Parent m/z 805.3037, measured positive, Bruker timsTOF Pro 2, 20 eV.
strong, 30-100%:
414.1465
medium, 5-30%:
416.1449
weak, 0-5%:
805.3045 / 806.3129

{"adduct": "[2M+Na]+", "neutral_mass": "391.1566", "formula": "C19H25N3O4S", "precursor_ion": "C38H50N6NaO8S2+"}
